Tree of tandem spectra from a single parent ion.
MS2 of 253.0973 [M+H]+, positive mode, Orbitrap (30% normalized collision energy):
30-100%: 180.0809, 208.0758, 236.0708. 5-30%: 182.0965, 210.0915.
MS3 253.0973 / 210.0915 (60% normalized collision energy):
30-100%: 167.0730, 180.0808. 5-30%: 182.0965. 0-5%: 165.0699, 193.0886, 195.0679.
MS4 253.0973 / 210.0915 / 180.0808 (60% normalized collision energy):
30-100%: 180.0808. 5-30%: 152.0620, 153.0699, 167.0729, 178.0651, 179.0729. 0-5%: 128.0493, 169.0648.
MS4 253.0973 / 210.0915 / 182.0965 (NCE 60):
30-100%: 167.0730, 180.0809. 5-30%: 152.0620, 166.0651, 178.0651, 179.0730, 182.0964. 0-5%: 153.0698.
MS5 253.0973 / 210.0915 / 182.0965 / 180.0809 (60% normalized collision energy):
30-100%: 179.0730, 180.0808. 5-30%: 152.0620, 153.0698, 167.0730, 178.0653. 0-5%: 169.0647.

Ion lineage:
C15H13N2O2+, minus CHNO gives C14H12NO+, minus CH2O gives C13H10N+
C15H13N2O2+, minus CHNO gives C14H12NO+, minus CO gives C13H12N+, minus H2 gives C13H10N+
Elemental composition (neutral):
C15H12N2O2
In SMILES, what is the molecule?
NC(=O)N1c2ccccc2CC(=O)c2ccccc21
Molecule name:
Oxcarbazepine
